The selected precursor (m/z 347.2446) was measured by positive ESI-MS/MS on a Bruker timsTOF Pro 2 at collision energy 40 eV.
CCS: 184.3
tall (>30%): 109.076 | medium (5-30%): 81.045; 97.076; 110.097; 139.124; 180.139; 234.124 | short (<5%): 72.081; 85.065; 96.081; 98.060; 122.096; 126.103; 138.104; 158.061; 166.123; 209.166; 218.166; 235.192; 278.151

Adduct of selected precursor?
[M+H]+
Formula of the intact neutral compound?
C19H30N4O2
Write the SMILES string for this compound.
CCn1ccnc1CN(C(=O)C1CCCOC1)C1CC12CCNCC2
